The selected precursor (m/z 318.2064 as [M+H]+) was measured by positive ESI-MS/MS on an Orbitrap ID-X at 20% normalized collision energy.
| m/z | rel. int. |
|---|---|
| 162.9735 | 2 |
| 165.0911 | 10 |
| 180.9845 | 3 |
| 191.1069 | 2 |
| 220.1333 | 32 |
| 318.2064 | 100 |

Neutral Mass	317.1991
Formula	C19H27NO3
Precursor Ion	C19H28NO3+
Fragments	220.1333 C13H18NO2+, 165.0911 C10H13O2+
Smiles	COc1cc2c(cc1OC)C1CC(=O)C(CC(C)C)CN1CC2
